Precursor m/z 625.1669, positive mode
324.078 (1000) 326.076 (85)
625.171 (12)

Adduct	[2M+Na]+
Neutral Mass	301.0885
Formula	C15H15N3O2S
Instrument	Bruker timsTOF Pro 2
Collision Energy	20/40/60 eV combined
Ccs	235.6
